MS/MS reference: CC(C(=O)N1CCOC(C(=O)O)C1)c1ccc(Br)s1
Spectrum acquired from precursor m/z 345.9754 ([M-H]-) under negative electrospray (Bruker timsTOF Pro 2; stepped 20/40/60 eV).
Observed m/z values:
78.920 | 100; 130.050 | 93; 345.976 | 52; 266.050 | 8; 178.032 | 4
CCS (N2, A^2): 170.4
